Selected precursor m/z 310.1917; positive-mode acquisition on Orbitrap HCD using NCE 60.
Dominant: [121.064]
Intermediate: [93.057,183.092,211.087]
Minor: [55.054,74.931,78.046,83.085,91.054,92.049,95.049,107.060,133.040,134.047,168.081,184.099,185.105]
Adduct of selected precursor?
[M+H]+
Exercise: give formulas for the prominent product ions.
211.087 C13H11N2O+, 183.092 C12H11N2+, 95.049 C6H7O+, 93.057 C6H7N+, 55.054 C4H7+
Composition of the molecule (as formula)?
C19H23N3O
What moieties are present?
aniline nitrogen, urea, benzene ring
Compound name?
N-(4-anilinophenyl)-N'-cyclohexylurea
Top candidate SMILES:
O=C(Nc1ccc(Nc2ccccc2)cc1)NC1CCCCC1
